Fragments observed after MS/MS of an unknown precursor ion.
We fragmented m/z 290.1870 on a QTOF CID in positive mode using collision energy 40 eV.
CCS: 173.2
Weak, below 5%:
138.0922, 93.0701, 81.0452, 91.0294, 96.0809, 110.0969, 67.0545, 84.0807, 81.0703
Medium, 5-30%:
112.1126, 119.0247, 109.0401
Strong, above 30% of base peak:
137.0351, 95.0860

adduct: [M+H]+
formula: C16H23N3O2
name: N-[2-(propan-2-yloxy)pyridin-3-yl]-5-azaspiro[2.5]octane-5-carboxamide
smiles: CC(C)Oc1ncccc1NC(=O)N1CCCC2(CC2)C1
